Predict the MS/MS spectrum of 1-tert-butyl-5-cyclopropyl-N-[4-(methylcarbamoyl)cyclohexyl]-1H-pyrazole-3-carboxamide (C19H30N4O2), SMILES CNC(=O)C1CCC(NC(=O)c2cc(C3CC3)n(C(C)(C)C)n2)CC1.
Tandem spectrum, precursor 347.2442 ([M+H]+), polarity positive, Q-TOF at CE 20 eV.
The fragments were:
(135.056, 8) <C7H7N2O+>;(140.108, 8) <C8H14NO+>;(260.140, 31) <C14H18N3O2+>;(273.173, 2) <C15H21N4O+>;(291.182, 100) <C15H23N4O2+>;(347.244, 58) <C19H31N4O2+>
